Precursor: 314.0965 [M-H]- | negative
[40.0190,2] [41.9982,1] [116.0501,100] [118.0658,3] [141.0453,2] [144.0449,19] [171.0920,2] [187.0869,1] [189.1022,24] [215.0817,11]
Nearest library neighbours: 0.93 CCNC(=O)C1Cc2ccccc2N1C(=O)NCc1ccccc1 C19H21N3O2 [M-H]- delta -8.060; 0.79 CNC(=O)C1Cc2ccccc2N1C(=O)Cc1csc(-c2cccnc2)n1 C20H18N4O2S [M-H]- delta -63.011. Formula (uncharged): C16H17N3O2S. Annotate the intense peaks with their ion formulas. 215.0817 C12H11N2O2-; 189.1022 C11H13N2O-; 144.0449 C9H6NO-; 116.0501 C8H6N-. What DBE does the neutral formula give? 10. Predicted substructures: amide; urea; benzene ring; thiophene. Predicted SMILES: CCNC(=O)C1Cc2ccccc2N1C(=O)Nc1cccs1. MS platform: Orbitrap ID-X, MSn scans merged into one pseudo-MS2. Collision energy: NCE 15/20/40/60 merged.
